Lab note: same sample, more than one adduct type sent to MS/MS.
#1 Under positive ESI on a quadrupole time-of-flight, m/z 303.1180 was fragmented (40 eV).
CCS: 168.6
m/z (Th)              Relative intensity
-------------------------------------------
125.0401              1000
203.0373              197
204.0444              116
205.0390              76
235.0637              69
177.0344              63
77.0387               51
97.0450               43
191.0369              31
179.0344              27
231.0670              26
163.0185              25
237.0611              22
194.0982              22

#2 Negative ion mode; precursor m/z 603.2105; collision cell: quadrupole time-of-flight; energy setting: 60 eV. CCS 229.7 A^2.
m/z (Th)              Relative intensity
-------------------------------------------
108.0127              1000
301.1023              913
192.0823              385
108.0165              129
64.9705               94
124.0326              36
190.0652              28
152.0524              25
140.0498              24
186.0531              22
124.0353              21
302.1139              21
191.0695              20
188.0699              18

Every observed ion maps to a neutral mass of 302.1107 from 303.1180 as [M+H]+, 302.1089 from 603.2105 as [2M-H]-.
Question: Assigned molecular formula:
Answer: C13H19FN2O3S
Question: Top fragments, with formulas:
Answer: from the [M+H]+ precursor, 125.0401 C7H6FO+; 97.0450 C6H6F+; 77.0387 C6H5+
Question: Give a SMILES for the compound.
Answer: CCNS(=O)(=O)C1CCN(Cc2cc(O)cc(F)c2)C1
